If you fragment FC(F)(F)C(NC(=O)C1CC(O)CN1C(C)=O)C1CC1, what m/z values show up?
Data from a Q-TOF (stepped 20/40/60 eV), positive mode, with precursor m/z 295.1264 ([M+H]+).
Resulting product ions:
86.060 (100), 128.071 (69), 156.066 (36), 68.049 (20), 253.116 (3)
